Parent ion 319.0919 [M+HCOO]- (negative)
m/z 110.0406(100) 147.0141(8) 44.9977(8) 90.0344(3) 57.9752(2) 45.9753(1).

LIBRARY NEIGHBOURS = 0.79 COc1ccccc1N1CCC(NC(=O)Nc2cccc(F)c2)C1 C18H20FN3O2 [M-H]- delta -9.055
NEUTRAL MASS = 274.0940
CANDIDATE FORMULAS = C15H15FN2S (-1.1 ppm), C7H19FN4O2S2 (+1.3 ppm), C8H15N6O3P (-2.3 ppm), C9H15ClN6O2 (-2.9 ppm); 14 CHNOPSFCl formulas within 5 ppm
FORMULA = C15H15FN2S
PRECURSOR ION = C16H16FN2O2S-
FRAGMENTS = 147.0141 C8H5NS-, 110.0406 C6H5FN-, 90.0344 C6H4N-
SMILES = CC(NC(=S)Nc1ccc(F)cc1)c1ccccc1
INSTRUMENT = Orbitrap ID-X
COLLISION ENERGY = NCE 60
